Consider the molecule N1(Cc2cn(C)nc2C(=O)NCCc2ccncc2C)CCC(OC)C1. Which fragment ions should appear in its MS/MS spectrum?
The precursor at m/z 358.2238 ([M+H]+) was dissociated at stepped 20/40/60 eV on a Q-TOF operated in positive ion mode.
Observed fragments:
120.082   21 C8H10N+; 123.056   39 C6H7N2O+; 138.067   9 C6H8N3O+
150.067   6 C7H8N3O+; 228.114   19 C13H14N3O+; 239.151   9 C11H19N4O2+
257.141   27 C14H17N4O+; 358.225   100 C19H28N5O2+
Collision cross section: 179.0
